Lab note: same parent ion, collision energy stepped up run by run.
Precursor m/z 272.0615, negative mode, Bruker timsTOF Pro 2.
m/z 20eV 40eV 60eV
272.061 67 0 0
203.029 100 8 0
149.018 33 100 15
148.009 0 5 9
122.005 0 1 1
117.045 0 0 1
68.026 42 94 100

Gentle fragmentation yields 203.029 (C10H7N2OS-) as the main ion, while stronger fragmentation makes 68.026 (C2H2N3-) the main ion.
{"adduct": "[M-H]-", "formula": "C12H11N5OS", "smiles": "O=C(CCn1cncn1)Nc1nc2ccccc2s1"}
